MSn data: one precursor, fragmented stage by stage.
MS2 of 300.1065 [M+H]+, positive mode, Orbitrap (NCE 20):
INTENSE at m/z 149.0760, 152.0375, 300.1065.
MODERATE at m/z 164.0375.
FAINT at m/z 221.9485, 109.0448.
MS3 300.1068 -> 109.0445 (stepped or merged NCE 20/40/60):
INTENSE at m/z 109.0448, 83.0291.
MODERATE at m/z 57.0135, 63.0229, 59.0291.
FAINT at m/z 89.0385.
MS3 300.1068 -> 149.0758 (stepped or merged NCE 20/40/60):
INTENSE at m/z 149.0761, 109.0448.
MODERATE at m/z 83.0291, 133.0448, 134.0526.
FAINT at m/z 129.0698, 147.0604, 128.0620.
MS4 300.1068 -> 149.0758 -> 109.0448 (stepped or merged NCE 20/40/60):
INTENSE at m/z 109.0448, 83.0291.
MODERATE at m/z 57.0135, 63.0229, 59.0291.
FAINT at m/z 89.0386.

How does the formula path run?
C14H19FNO3S+ -(C7H13NO3S)-> C7H6F+
C14H19FNO3S+ -(C4H9NO3S)-> C10H10F+ -(C3H4)-> C7H6F+
What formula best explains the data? C14H18FNO3S. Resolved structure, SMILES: CCS(=O)(=O)CC(=O)N1CCCC1c1cccc(F)c1. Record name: 2-(ethanesulfonyl)-1-[2-(3-fluorophenyl)pyrrolidin-1-yl]ethan-1-one.
